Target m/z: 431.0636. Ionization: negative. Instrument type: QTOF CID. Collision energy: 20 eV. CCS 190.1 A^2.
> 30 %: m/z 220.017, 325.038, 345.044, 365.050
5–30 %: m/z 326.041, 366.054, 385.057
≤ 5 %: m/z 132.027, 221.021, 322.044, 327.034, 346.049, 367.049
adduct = [M+HCOO]-
candidate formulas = C17H14ClF3N2O3 (+2.3 ppm), C10H16F5N2O6P (-3.2 ppm), C12H20ClF4O5P (-4.9 ppm), C17H17Cl2F5 (+6.9 ppm); 208 CHNOPSFCl formulas within 10 ppm
formula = C17H14ClF3N2O3
fragments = 385.057 C17H13ClF3N2O3-; 365.050 C17H12ClF2N2O3-; 345.044 C17H11ClFN2O3-; 325.038 C17H10ClN2O3-; 220.017 C11H7ClNO2-
neutral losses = CH2O2 (formic acid from the adduct) to 385.057
smiles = NC(=O)C1CN(C(=O)c2ccc(-c3ccccc3Cl)o2)CC1C(F)(F)F
